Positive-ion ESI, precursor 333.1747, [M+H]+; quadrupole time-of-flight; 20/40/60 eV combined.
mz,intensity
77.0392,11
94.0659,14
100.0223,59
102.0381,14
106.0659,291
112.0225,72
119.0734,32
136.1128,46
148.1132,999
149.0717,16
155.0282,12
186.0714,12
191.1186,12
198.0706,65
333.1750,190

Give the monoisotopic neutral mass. 332.1671. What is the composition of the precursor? C17H25N4OS+. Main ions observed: 148.1132 C10H14N+; 112.0225 C5H6NS+; 106.0659 C7H8N+. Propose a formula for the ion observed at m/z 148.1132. C10H14N+. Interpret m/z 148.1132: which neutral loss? C7H11N3OS. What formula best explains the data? C17H24N4OS. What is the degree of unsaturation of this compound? 8. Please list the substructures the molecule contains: aniline nitrogen; urea; benzene ring; thiazole. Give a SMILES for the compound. CCCNc1ccc(CNC(=O)N(C)Cc2scnc2C)cc1.
